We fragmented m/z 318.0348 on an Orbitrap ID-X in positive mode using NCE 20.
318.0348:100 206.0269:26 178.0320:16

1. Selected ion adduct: [M+H]+
2. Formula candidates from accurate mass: C16H12ClNO2S (-0.6 ppm), C8H16ClN3O4S2 (+1.4 ppm), C11H15ClF3NS2 (-3.6 ppm), C7H12ClF4NO6 (-4.4 ppm), C11H6F3N3O5 (+4.9 ppm); 37 CHNOPSFCl formulas within 5 ppm
3. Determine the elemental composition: C16H12ClNO2S
4. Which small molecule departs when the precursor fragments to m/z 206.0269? C6H5Cl
5. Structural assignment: Cn1c(=O)c(Sc2ccc(Cl)cc2)c(O)c2ccccc21
